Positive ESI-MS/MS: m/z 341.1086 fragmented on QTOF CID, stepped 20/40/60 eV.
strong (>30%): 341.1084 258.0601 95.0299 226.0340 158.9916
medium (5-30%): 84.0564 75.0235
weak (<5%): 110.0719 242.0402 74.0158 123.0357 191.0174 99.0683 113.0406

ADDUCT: [M+H]+
NEUTRAL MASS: 340.1005
PRECURSOR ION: C14H18FN4O3S+
FRAGMENTS: 258.0601 C11H13FNO3S+; 226.0340 C10H9FNO2S+; 158.9916 C6H4FO2S+; 95.0299 C6H4F+; 84.0564 C3H6N3+; 75.0235 C6H3+
FORMULA: C14H17FN4O3S
RDBE: 8
GROUPS: methoxy, sulfonamide, benzene ring, pyrrolidine, aryl fluoride
SMILES: COC1CC(c2nncn2C)N(S(=O)(=O)c2cccc(F)c2)C1
